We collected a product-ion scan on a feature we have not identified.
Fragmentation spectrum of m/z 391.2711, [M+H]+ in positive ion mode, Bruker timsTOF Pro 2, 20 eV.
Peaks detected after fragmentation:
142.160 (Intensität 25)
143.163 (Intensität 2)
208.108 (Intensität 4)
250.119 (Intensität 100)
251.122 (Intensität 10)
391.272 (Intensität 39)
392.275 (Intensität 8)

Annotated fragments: 250.119 C12H16N3O3+, 208.108 C10H14N3O2+, 142.160 C9H20N+. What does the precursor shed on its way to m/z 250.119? C9H19N. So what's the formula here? C21H34N4O3. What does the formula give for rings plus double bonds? 7. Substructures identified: amide; piperidine; morpholine; pyrimidine. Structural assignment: N1(c2nc(C)c(CCC(=O)N3CCCC(C)(CCC)C3)c(=O)[nH]2)CCOCC1.
